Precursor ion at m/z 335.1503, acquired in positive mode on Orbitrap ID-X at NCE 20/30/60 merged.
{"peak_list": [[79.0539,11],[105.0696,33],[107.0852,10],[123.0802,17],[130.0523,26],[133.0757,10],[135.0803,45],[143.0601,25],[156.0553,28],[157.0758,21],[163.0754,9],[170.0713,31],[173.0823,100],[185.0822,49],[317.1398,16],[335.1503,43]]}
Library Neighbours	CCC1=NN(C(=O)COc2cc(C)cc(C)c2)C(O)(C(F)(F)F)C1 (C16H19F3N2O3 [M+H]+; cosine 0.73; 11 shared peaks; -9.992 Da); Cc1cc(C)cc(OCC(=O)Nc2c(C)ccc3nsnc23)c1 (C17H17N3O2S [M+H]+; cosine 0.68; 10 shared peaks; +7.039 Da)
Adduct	[M+H]+
Candidate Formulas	C19H18N4O2 (+0.1 ppm), C10H20FN8O2P (-0.2 ppm), C13H25F3O4S (+1.4 ppm), C16H27FO2S2 (-1.9 ppm); 29 CHNOPSFCl formulas within 5 ppm
Formula	C19H18N4O2
Fragments	185.0822 C10H9N4+; 173.0823 C9H9N4+; 156.0553 C9H6N3+; 135.0803 C9H11O+; 105.0696 C8H9+
Groups	amide; benzene ring
Smiles	n1cc(C=NNC(=O)COc2cc(C)cc(C)c2)nc2ccccc12
